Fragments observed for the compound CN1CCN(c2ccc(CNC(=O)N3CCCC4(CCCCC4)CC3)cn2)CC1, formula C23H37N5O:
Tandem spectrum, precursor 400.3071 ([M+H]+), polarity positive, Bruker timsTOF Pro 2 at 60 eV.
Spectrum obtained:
DOMINANT (> 30 %): [176.0825 [C9H10N3O+]]
INTERMEDIATE (5–30 %): [133.0765 [C8H9N2+] 134.0848 [C8H10N2+] 190.1348 [C11H16N3+] 202.0984 [C11H12N3O+]]
MINOR (≤ 5 %): [98.0842 [C5H10N2+] 106.0656 [C7H8N+] 121.0762 [C7H9N2+] 133.0401 [C7H5N2O+] 147.0923 [C9H11N2+] 161.1076 [C10H13N2+]]
